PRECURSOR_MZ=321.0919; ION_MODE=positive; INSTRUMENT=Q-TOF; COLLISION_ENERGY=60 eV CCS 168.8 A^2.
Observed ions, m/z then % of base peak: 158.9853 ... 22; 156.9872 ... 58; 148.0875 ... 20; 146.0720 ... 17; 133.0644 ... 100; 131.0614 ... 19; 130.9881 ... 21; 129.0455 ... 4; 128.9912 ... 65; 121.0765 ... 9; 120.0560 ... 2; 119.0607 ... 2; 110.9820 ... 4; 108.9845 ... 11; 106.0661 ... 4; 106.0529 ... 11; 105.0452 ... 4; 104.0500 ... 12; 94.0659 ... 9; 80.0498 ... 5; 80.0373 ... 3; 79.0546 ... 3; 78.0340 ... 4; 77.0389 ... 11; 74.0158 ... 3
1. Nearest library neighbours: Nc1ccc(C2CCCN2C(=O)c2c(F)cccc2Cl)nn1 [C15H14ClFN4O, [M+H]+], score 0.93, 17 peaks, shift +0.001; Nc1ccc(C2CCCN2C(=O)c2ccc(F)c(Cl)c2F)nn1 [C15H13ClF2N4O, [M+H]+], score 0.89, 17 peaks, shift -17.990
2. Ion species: [M+H]+
3. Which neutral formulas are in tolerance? C15H14ClFN4O (+1.9 ppm), C8H22ClN4O3PS (+2.3 ppm), C7H12F4N6O4 (-3.1 ppm), C11H22ClFO5S (-4.5 ppm), C13H16N6S2 (-9.9 ppm); 79 CHNOPSFCl formulas within 10 ppm
4. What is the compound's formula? C15H14ClFN4O
5. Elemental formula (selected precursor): C15H15ClFN4O+
6. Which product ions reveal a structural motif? 77.0389 = phenyl
7. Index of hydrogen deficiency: 10
8. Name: 6-[1-(2-chloro-4-fluorobenzoyl)pyrrolidin-2-yl]pyridazin-3-amine
9. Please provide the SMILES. Nc1ccc(C2CCCN2C(=O)c2ccc(F)cc2Cl)nn1
